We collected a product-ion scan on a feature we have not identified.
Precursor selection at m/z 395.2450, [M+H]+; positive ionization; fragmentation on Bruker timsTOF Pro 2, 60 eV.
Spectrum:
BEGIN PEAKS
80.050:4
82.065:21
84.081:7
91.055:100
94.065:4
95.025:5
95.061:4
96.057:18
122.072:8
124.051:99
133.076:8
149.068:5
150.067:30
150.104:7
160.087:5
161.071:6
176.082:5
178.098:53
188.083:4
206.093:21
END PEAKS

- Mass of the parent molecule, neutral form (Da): 394.2369
- What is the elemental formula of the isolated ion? C23H31N4O2+
- Major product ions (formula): 206.093 C10H12N3O2+, 178.098 C9H12N3O+, 150.067 C7H8N3O+, 124.051 C5H6N3O+, 122.072 C6H8N3+, 96.057 C4H6N3+, 91.055 C7H7+, 82.065 C5H8N+
- Which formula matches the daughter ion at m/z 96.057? C4H6N3+
- Assign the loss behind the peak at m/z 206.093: C13H19N
- Which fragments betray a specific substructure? 91.055 = benzyl/tropylium, 84.081 = tetrahydropyridinium (piperidine type)
- Elemental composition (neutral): C23H30N4O2
- Sum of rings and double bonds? 11
- Groups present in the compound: amide, benzene ring, piperidine
- What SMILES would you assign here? O=C(NCc1ccccc1)C1CCN(c2cncc(OCC3CCCC3)n2)CC1
- Chemical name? N-benzyl-1-[6-(cyclopentylmethoxy)pyrazin-2-yl]piperidine-4-carboxamide
